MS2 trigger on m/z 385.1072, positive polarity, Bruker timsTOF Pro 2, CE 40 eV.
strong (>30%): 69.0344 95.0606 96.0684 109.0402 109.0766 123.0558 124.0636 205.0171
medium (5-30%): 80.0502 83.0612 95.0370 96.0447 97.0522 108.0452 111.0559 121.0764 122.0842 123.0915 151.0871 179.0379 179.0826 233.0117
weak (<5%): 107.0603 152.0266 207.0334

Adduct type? [M+H]+
What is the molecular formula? C19H17ClN4O3
Please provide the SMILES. Cc1cc(Cl)cc2cc(-c3noc(C4CCOC4c4ccnn4C)n3)oc12
Which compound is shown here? 3-(5-chloro-7-methyl-1-benzofuran-2-yl)-5-[(2R,3R)-2-(1-methyl-1H-pyrazol-5-yl)oxolan-3-yl]-1,2,4-oxadiazole
